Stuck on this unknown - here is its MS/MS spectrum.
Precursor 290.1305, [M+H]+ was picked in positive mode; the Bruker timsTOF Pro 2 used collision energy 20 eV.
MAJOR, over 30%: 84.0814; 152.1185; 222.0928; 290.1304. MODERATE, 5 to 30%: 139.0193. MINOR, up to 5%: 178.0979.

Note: [M+H]+ assumed; M = 290.1305 - 1.0073 = 289.1232 Da.
Formula: C15H16FN3O2, +2.0 ppm, RDBE 9 (one of 25 candidates at 10 ppm).
Product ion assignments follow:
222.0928 C12H13FNO2+, loss of C3H4N2
152.1185 C8H14N3+, loss of C7H3FO2
139.0193 C7H4FO2+, loss of C8H13N3
84.0814 C5H10N+, loss of C10H7FN2O2; tetrahydropyridinium (piperidine type)
What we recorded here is 3-fluoro-2-[3-(1H-pyrazol-1-yl)piperidine-1-carbonyl]phenol, with formula C15H16FN3O2 and SMILES O=C(c1c(O)cccc1F)N1CCCC(n2cccn2)C1.
